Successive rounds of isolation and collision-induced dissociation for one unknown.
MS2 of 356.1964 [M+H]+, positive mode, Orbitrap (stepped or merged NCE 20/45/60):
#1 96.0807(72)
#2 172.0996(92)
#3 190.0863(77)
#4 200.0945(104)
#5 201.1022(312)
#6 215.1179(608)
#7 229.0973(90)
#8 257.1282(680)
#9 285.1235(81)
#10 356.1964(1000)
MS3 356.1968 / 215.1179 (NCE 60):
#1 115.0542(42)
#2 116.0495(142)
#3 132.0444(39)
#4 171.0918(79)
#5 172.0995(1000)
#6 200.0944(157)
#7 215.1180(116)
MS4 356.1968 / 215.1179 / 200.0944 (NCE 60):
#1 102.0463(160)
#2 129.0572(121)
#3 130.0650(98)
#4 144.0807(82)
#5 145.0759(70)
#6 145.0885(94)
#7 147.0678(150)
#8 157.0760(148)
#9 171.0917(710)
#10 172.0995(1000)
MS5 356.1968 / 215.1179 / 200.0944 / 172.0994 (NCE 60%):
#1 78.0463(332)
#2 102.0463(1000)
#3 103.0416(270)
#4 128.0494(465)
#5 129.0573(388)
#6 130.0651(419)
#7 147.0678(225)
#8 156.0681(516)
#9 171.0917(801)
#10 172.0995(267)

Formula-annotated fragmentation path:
C20H26N3O3+, minus C7H11NO2 gives C13H15N2O+, minus CH3 gives C12H12N2O+, minus CO gives C11H12N2+
{"formula": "C20H25N3O3", "smiles": "COc1ccc2c(C)cc(N3CCOC(C(=O)N4CCCC4)C3)nc2c1", "name": "7-methoxy-4-methyl-2-[2-(pyrrolidine-1-carbonyl)morpholin-4-yl]quinoline"}
